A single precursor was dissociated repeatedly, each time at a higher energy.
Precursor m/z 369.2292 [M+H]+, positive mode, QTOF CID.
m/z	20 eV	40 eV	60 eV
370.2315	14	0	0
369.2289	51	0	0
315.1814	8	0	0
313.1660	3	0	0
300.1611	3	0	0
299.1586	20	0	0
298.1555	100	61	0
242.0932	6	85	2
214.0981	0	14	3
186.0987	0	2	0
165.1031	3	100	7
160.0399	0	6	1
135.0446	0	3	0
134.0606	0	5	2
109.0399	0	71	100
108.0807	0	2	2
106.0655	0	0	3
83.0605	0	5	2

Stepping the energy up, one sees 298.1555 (C17H20N3O2+) lose its lead to 109.0399 (C5H5N2O+).
Q: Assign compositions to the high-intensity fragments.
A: 298.1555 C17H20N3O2+, 242.0932 C13H12N3O2+, 214.0981 C12H12N3O+, 165.1031 C9H13N2O+, 109.0399 C5H5N2O+
Q: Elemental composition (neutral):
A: C21H28N4O2
Q: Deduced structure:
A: CCC(C)n1ncc(C(=O)Nc2cc(C(=O)NCC3CC3)ccc2C)c1C
